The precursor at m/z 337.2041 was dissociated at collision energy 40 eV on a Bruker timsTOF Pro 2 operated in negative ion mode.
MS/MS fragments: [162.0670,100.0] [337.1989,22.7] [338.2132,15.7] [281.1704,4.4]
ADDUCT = [M-H]-
NEUTRAL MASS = 338.2107
CANDIDATE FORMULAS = C20H26N4O (+2.1 ppm), C16H34O5S (-3.9 ppm), C14H28F2N4O3 (-4.6 ppm), C17H32F2O2S (+6.7 ppm); 24 CHNOPSFCl formulas within 10 ppm
FORMULA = C20H26N4O
SMILES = Cc1c(C2CC2)n[nH]c1NC(=O)c1ccc(N2CCCCCC2)cc1
